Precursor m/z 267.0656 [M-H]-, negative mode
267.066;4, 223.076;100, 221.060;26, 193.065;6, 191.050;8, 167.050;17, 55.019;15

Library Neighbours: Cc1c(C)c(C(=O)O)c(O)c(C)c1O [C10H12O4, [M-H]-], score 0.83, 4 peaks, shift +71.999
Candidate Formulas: C17H13FS (+2.5 ppm), C16H12O4 (-2.5 ppm), C10H21O2PS2 (+3.1 ppm), C6H14Cl2N8 (+3.8 ppm), C7H11F3N6S (+4.0 ppm); 17 CHNOPSFCl formulas within 5 ppm
Formula: C16H12O4
Neutral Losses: CO2 (carbon dioxide) to 223.076; CH2O2 (formic acid (or H2O + CO)) to 221.060
Class: Organoheterocyclic compounds > Benzofurans > Dibenzofurans
Smiles: O=C(O)CCC(=O)c1ccc2oc3ccccc3c2c1
Name: Furobufen
Instrument: Orbitrap ID-X, MSn scans merged into one pseudo-MS2
Collision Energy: merged NCE 15/20/40/60
